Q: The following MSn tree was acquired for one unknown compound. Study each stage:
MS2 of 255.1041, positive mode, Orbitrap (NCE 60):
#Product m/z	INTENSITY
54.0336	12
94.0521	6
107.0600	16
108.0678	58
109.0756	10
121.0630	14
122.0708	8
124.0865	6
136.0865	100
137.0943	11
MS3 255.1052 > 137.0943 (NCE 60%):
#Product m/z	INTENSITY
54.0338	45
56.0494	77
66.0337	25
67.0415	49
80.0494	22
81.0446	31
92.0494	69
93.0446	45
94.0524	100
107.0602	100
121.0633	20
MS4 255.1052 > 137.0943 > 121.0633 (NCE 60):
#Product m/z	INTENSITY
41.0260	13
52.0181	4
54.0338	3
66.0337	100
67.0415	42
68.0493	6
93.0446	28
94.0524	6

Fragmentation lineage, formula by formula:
C11H13F2N4O+ -(C4H2F2NO)-> C7H11N3+ -(CH4)-> C6H7N3+
Adduct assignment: [M+H]+. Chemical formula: C11H12F2N4O. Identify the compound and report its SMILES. CCc1cc(NCc2cc(C(F)F)on2)ncn1.
